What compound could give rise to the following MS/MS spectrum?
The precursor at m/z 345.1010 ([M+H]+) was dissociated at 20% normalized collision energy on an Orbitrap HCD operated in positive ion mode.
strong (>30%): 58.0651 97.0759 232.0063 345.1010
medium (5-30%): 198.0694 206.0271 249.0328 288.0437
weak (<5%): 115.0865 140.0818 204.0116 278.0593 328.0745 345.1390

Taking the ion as [M+H]+, the neutral mass is 345.1010 - 1.0073 = 344.0937 Da.
Formula: C16H16N4O3S, -1.7 ppm, RDBE 11 (one of 43 candidates at 5 ppm).
What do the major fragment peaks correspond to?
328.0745 C16H14N3O3S+, loss of ammonia (H3N)
288.0437 C13H10N3O3S+, loss of C3H7N
206.0271 C10H8NO2S+, loss of C6H9N3O
58.0651 C3H8N+, loss of C13H9N3O3S
Solution: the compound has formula C16H16N4O3S and SMILES CNC(C)Cc1noc(-c2cnc(-c3ccc4c(c3)OCO4)s2)n1.
